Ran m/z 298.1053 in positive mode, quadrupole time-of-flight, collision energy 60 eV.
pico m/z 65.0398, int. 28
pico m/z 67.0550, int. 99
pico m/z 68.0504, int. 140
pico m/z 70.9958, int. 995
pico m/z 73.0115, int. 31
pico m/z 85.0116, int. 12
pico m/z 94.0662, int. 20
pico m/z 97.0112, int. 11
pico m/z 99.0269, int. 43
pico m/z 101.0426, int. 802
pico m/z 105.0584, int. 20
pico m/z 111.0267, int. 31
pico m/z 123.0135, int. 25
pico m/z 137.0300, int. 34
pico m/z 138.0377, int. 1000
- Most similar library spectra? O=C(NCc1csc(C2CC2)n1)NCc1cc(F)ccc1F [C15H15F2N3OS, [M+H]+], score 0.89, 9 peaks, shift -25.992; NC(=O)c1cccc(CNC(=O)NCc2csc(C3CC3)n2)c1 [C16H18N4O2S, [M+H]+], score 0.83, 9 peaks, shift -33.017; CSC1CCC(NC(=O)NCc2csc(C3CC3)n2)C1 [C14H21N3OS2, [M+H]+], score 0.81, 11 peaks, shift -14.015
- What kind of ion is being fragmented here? [M+H]+
- What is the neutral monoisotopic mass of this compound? 297.0970
- Predicted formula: C13H19N3OS2
- What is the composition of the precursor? C13H20N3OS2+
- Identify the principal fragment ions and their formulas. 138.0377 C7H8NS+; 101.0426 C5H9S+; 70.9958 C3H3S+
- Structure, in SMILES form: O=C(NCc1csc(C2CC2)n1)NC1CCCSC1
- Record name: 3-[(2-cyclopropyl-1,3-thiazol-4-yl)methyl]-1-(thian-3-yl)urea
